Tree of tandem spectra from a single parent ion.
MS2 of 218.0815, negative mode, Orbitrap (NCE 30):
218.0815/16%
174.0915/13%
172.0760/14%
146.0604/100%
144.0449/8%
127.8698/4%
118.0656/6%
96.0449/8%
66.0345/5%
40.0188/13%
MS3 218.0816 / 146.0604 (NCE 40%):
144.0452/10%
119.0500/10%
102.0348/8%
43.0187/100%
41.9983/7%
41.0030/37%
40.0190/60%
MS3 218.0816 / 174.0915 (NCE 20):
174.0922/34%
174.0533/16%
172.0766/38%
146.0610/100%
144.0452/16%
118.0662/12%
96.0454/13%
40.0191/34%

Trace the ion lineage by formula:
C12H12NO3-, minus C3H4O2 gives C9H8NO-
C12H12NO3-, minus CO2 gives C11H12NO-
adduct: [M-H]-
formula: C12H13NO3
smiles: O=C(O)C1CCCN1C(=O)c1ccccc1
